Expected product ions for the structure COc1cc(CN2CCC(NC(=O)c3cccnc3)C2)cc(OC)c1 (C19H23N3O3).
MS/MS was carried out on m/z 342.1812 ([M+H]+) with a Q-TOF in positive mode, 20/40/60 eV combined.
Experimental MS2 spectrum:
strong (>30%): 151.076 342.183
medium (5-30%): 77.040 91.055 121.066
weak (<5%): 108.058 136.053
